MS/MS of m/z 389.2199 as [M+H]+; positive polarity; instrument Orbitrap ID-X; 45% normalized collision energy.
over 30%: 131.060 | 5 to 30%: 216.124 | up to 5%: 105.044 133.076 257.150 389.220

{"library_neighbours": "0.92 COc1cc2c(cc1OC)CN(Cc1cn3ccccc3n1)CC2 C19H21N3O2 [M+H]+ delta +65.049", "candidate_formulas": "C21H24N8 (+0.6 ppm), C20H34ClFN2S (+2.8 ppm), C19H36Cl2F2O (+3.9 ppm), C18H36ClF2O2P (+4.3 ppm), C18H30F2N4OS (+4.6 ppm); 33 CHNOPSFCl formulas within 5 ppm", "formula": "C21H24N8", "rdbe": "14", "groups": "tertiary amine; pyridine; piperazine; imidazole; pyrazole; pyrimidine", "smiles": "Cc1cc(C)n(-c2cc(N3CCN(Cc4cn5ccccc5n4)CC3)ncn2)n1"}
